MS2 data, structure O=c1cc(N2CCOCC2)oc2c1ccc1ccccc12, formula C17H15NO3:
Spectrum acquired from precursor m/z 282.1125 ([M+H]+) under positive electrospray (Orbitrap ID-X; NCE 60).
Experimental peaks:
112.076(49)
128.062(35)
141.070(46)
143.049(29)
143.085(34)
171.044(100)
171.080(31)
282.113(51)
